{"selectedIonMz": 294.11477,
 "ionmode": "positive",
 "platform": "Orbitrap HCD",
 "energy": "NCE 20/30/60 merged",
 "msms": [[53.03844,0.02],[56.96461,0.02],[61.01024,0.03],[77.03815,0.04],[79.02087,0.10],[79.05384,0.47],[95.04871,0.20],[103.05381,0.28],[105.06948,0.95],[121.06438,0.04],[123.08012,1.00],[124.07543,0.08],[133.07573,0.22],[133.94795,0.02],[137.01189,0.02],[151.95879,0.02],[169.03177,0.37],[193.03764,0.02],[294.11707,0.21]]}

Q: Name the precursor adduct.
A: [M+H-H2O]+
Q: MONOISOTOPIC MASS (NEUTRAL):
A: 311.1191
Q: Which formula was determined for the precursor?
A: C15H20NO3S+
Q: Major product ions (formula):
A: 169.03177 C8H9O2S+; 105.06948 C8H9+; 79.05384 C6H7+
Q: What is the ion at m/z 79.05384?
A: C6H7+
Q: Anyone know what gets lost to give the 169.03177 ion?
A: C7H11NO
Q: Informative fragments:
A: 77.03815 = phenyl
Q: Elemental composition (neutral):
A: C15H21NO4S
Q: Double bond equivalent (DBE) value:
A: 6
Q: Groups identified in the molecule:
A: carboxylic acid, sulfonamide, benzene ring, pyrrolidine
Q: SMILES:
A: Cc1ccc(C)c(S(=O)(=O)N2CCCC2CCC(=O)O)c1
